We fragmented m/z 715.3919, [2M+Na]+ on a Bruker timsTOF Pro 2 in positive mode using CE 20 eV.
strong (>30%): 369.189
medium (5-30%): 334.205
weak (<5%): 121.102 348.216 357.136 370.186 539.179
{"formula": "C18H26N4O3", "fragments": "369.189 C18H26N4NaO3+", "smiles": "CC(C)N(C)C(=O)c1ccc(CNC(=O)N2CCNC(=O)C2C)cc1"}
